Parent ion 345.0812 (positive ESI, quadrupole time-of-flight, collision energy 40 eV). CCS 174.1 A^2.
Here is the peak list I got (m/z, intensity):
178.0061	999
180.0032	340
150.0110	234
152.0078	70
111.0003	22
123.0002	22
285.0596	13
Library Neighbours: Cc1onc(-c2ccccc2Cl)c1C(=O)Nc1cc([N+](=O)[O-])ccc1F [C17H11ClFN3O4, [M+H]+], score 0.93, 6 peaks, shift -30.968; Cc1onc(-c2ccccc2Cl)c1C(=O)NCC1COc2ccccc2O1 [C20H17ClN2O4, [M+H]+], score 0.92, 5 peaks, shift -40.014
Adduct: [M+H]+
Candidate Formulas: C18H14ClFN2O2 (+3.3 ppm), C10H19Cl2FN6S (-4.0 ppm), C11H16N6O3S2 (+4.0 ppm), C8H12ClF3N8O2 (+4.5 ppm); 112 CHNOPSFCl formulas within 10 ppm
Formula: C18H14ClFN2O2
Fragments: 150.0110 C8H5ClN+
Rdbe: 12
Smiles: Cc1ccc(F)c(NC(=O)c2c(-c3ccccc3Cl)noc2C)c1
